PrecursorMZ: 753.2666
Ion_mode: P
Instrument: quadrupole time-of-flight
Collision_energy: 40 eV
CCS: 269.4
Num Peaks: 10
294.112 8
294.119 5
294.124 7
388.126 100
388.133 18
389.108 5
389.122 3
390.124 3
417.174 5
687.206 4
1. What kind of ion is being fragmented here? [2M+Na]+
2. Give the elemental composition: C20H19N3O4
3. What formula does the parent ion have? C40H38N6NaO8+
4. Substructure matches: lactam, methoxy, benzene ring, morpholine
5. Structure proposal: COc1cccc(-c2noc(C3OCC(=O)N(C)C3c3ccccc3)n2)c1
